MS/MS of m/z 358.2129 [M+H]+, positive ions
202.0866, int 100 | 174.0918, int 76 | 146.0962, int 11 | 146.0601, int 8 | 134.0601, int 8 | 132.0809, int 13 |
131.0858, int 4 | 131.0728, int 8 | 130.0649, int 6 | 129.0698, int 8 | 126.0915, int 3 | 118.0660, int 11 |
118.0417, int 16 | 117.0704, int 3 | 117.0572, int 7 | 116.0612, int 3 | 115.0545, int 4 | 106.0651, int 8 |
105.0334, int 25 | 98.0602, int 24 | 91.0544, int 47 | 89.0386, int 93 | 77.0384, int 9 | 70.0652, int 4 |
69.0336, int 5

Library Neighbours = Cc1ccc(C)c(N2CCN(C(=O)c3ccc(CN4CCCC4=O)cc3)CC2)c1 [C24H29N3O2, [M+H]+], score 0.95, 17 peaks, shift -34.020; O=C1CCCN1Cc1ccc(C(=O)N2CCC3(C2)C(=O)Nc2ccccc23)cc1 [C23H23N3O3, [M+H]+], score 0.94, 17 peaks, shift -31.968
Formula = C20H27N3O3
Fragments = 202.0866 C12H12NO2+, 174.0918 C11H12NO+, 132.0809 C9H10N+, 118.0660 C8H8N+, 105.0334 C7H5O+, 98.0602 C5H8NO+, 91.0544 C7H7+, 89.0386 C7H5+
Smiles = c1(CN2CCCC2=O)ccc(C(=O)N2CCC(N3CCOCC3)C2)cc1
Instrument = Bruker timsTOF Pro 2
Collision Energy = 60 eV
Ccs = 191.8
